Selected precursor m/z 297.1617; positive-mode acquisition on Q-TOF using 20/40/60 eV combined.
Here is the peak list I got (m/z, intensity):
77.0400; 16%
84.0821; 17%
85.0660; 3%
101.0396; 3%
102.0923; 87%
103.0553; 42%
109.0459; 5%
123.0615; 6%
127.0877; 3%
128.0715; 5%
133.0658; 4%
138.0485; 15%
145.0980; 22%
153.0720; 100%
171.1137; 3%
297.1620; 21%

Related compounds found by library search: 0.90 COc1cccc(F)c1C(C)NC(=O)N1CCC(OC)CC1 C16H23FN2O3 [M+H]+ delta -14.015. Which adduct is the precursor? [M+H]+. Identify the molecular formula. C15H21FN2O3. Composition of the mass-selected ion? C15H22FN2O3+. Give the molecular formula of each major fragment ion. 153.0720 C9H10FO+, 145.0980 C6H13N2O2+, 138.0485 C8H7FO+, 128.0715 C6H10NO2+, 123.0615 C8H8F+, 109.0459 C7H6F+, 102.0923 C5H12NO+, 84.0821 C5H10N+. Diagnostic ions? 109.0459 = fluorobenzyl. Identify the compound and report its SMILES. COc1cccc(F)c1C(C)NC(=O)N1CCCC1CO.
